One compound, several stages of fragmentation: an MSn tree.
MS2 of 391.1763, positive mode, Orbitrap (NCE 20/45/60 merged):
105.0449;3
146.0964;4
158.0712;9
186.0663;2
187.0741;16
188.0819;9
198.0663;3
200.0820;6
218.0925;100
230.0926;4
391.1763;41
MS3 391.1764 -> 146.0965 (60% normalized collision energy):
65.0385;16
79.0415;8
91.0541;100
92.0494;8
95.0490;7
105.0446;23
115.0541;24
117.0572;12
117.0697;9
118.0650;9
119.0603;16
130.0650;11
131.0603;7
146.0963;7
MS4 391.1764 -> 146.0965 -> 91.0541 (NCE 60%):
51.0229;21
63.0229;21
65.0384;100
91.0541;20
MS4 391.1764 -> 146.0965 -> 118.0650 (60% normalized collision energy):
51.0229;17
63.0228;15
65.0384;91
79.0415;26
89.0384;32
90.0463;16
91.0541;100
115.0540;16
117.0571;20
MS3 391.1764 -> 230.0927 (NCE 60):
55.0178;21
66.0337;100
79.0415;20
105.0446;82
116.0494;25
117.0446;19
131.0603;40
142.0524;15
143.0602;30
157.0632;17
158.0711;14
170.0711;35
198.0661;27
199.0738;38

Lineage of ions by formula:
C22H23N4O3+ -(C12H11N3O3)-> C10H12N+ -(C3H5N)-> C7H7+
C22H23N4O3+ -(C12H11N3O3)-> C10H12N+ -(C2H4)-> C8H8N+
C22H23N4O3+ -(C10H11NO)-> C12H12N3O2+
Question: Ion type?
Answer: [M+H]+
Question: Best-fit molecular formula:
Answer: C22H22N4O3
Question: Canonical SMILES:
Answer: COCc1cc(=O)n(CC(=O)Nc2ccc3c(c2)CCC3)c(-c2ccncc2)n1
